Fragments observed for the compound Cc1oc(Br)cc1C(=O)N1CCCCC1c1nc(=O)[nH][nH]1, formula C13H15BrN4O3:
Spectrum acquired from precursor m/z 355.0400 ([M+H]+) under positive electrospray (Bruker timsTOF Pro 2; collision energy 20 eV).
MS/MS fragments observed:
intense, 30-100% | 355.0408 [C13H16BrN4O3+]	186.9397 [C6H4BrO2+]
moderate, 5-30% | 275.1146 [C13H15N4O3+]	195.0889 [C8H11N4O2+]	169.1087 [C7H13N4O+]
faint, 0-5% | 258.0887 [C13H12N3O3+]
